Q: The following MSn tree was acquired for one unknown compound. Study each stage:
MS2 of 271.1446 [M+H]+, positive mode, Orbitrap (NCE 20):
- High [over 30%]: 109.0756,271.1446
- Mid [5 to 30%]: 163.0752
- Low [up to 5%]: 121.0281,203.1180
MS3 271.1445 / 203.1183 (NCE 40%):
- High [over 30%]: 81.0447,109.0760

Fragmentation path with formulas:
C16H19N2O2+, minus C4H4O gives C12H15N2O+
Elemental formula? C16H18N2O2. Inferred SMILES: C1(C(=O)c2ccc(OCCCc3cnc[nH]3)cc2)CC1. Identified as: ciproxifan.
